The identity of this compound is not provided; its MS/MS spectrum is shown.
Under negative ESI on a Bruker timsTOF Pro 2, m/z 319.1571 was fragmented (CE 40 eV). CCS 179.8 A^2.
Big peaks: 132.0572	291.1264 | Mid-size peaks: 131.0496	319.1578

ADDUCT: [M-H]-
FORMULA: C19H20N4O
SMILES: Cc1nc2c(C(=O)NCC3(c4ccccc4)CCC3)ccnc2[nH]1
